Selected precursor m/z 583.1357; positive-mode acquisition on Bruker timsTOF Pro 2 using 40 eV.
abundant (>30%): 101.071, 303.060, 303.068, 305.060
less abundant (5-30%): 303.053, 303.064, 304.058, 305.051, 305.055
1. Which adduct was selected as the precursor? [2M+Na]+
2. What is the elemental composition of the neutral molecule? C12H13ClN4O2
3. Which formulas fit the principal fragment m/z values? 101.071 C4H9N2O+
4. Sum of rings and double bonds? 8
5. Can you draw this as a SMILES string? CN(CC(N)=O)Cc1noc(-c2ccc(Cl)cc2)n1
